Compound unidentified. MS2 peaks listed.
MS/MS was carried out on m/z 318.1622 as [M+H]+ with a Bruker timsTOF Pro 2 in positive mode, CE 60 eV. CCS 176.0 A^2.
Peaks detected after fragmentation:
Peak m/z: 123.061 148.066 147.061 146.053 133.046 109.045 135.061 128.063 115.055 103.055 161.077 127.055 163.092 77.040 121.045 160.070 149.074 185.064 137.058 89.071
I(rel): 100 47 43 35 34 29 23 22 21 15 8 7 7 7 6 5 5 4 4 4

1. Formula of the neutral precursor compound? C17H20FN3O2
2. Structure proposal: COCc1nc(O)cc(N2CCCC2c2ccc(F)cc2C)n1
3. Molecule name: 6-[2-(4-fluoro-2-methylphenyl)pyrrolidin-1-yl]-2-(methoxymethyl)pyrimidin-4-ol
